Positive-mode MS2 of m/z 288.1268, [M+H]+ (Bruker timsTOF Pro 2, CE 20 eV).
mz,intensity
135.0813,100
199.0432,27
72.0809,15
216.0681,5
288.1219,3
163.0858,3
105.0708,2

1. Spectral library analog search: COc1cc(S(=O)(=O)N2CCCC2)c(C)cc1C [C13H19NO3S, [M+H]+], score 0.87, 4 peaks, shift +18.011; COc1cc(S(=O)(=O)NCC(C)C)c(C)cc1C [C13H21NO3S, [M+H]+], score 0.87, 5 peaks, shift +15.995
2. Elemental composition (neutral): C13H21NO4S
3. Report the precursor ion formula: C13H22NO4S+
4. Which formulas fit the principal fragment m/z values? 216.0681 C9H14NO3S+; 199.0432 C9H11O3S+; 135.0813 C9H11O+; 72.0809 C4H10N+
5. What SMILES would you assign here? CCC(CO)NS(=O)(=O)c1cc(OC)c(C)cc1C
